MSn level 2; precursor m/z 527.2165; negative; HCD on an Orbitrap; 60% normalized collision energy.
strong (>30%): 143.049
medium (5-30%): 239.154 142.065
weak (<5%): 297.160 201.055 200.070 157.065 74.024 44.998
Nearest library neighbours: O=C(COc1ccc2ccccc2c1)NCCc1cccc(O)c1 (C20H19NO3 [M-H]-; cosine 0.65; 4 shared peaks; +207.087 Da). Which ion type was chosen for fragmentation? [M+HCOO]-. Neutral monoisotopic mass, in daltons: 482.2206. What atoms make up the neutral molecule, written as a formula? C30H30N2O4. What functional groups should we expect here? amide; benzene ring. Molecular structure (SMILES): O=C(COc1ccc2ccccc2c1)NC1CCCCC1NC(=O)COc1ccc2ccccc2c1.
